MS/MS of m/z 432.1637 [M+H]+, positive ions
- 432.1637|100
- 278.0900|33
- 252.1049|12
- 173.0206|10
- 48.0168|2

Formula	C21H20F3N5O2
Fragments	278.0900 C14H11F3N3+; 173.0206 C8H4F3O+
Smiles	CC(C)c1cc(=O)nc(-n2nc(C3CC3)cc2NC(=O)c2ccccc2C(F)(F)F)[nH]1
Instrument	Orbitrap ID-X
Collision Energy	20% (normalized)
